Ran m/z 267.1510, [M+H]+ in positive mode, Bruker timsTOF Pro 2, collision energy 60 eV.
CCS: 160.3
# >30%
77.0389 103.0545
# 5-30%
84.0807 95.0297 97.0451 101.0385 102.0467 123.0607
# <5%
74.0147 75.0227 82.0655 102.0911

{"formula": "C14H19FN2O2", "name": "N-[2-(4-fluorophenyl)ethyl]-4-hydroxypiperidine-1-carboxamide", "smiles": "O=C(NCCc1ccc(F)cc1)N1CCC(O)CC1"}
